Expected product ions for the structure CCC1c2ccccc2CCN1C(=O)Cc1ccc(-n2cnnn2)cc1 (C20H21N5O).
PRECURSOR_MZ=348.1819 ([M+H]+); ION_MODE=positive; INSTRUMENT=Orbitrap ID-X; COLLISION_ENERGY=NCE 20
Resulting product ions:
(105.0698 | 0.03),(117.0699 | 0.03),(131.0603 | 0.25),(145.1012 | 0.57),(162.1277 | 1.00),
(175.1231 | 0.02),(320.1758 | 0.24)
